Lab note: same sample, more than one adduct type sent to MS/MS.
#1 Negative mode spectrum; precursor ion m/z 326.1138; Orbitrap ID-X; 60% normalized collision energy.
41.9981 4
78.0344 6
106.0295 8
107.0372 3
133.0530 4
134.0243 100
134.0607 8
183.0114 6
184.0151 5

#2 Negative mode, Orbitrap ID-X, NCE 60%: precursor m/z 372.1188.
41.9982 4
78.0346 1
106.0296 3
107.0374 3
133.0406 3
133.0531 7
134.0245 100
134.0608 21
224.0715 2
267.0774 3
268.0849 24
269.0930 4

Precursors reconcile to 327.1211 from 326.1138 as [M-H]-; 327.1206 from 372.1188 as [M+HCOO]-.
What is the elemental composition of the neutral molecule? C17H17N3O4. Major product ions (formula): from the [M-H]- precursor, 134.0607 C8H8NO-, 134.0243 C7H4NO2-, 106.0295 C6H4NO-, 78.0344 C5H4N-, 41.9981 CNO-. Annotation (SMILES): C(Oc1ccc(NC(=O)c2cc(C3CC3)[nH]c(=O)c2)cc1)C(N)=O.
